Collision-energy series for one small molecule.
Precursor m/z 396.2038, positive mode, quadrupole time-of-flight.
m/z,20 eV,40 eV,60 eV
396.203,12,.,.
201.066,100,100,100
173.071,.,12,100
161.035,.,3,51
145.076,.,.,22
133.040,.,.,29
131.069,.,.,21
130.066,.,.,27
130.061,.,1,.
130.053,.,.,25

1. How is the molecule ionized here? [M+H]+
2. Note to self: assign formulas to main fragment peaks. 201.066 C11H9N2O2+; 173.071 C10H9N2O+; 161.035 C8H5N2O2+; 145.076 C9H9N2+; 133.040 C7H5N2O+; 130.053 C8H6N2+
3. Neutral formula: C21H25N5O3
4. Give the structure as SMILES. CC(C)c1nc(C2CCN(C(=O)c3ccc4c(c3)[nH]c(=O)n4C3CC3)CC2)no1
